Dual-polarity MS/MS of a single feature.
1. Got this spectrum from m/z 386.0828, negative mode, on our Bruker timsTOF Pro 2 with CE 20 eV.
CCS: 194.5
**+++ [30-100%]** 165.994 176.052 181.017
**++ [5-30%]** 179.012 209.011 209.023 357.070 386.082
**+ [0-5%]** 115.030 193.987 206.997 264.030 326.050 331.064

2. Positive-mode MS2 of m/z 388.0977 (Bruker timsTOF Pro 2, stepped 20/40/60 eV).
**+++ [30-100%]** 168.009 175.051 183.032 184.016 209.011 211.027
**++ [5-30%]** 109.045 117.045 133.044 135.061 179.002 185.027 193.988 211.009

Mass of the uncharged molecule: 387.0901 from 386.0828 as [M-H]-; 387.0904 from 388.0977 as [M+H]+.
FORMULA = C18H15ClFN5O2
FRAGMENTS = from the [M+H]+ precursor, 184.016 C8H7ClNO2+; 135.061 C9H8F+; 133.044 C9H6F+; 109.045 C7H6F+
SMILES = n1nncn1-c1cc(OC)c(C(=O)NC2CC2c2cccc(F)c2)cc1Cl
